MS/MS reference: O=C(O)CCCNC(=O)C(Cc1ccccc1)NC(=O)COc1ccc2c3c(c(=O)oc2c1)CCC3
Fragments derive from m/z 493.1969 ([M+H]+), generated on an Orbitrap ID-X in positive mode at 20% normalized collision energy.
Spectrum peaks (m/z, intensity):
**low abundance (0-5%)** 493.1969 [C27H29N2O7+]
**less abundant (5-30%)** 86.0598 [C4H8NO+],475.1866 [C27H27N2O6+],87.0438 [C4H7O2+]
**abundant (30-100%)** 104.0704 [C4H10NO2+],362.1384 [C22H20NO4+],390.1338 [C23H20NO5+]
